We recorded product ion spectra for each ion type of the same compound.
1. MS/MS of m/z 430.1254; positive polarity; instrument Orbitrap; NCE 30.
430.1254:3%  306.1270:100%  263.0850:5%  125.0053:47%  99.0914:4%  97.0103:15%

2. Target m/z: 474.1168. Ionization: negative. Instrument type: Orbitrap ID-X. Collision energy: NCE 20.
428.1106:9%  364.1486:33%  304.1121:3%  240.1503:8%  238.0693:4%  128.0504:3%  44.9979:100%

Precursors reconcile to 429.1181 from 430.1254 as [M+H]+, 429.1186 from 474.1168 as [M+HCOO]-.
formula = C21H23N3O3S2
fragments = from the [M+H]+ precursor, 306.1270 C15H20N3O2S+; 263.0850 C13H15N2O2S+; 125.0053 C6H5OS+; 99.0914 C5H11N2+; 97.0103 C5H5S+
smiles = CC1=C(c2ccccc2)S(=O)(=O)N=C1N1CCCN(C(=O)Cc2cccs2)CC1
name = 1-[4-(4-METHYL-1,1-DIOXIDO-5-PHENYL-3-ISOTHIAZOLYL)-1,4-DIAZEPAN-1-YL]-2-(2-THIENYL)ETHANONE
